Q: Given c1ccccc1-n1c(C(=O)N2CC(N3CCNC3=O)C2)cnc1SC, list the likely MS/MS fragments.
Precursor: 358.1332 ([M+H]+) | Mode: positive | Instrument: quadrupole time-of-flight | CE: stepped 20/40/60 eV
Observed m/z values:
mass	Abundance	ion
358.1343	100	C17H20N5O2S+
246.0700	96	C12H12N3OS+
217.0435	27	C11H9N2OS+
175.0327	26	C9H7N2S+
203.0274	19	C10H7N2OS+
202.0198	15
230.0384	9	C11H8N3OS+
231.0449	8
CCS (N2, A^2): 182.1
